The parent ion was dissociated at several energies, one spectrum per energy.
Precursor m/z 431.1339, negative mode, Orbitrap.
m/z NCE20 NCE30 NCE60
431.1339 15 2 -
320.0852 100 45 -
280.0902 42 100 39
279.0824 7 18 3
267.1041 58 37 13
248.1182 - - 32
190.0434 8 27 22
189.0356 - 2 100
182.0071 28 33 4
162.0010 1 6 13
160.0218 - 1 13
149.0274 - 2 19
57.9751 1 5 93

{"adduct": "[M-H]-", "fragments": "320.0852 C18H14N3OS-, 248.1182 C16H14N3-, 57.9751 CNS-", "formula": "C24H21FN4OS", "smiles": "O=C(CSc1nnc(Cc2ccccc2)n1Cc1ccccc1)Nc1ccc(F)cc1"}
